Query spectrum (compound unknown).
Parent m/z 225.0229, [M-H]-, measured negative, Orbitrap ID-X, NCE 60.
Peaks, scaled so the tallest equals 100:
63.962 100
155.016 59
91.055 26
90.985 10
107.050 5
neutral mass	226.0300
precursor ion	C10H9O4S-
formula	C10H10O4S
smiles	Cc1ccc2c(c1)CC(C(=O)O)S2(=O)=O
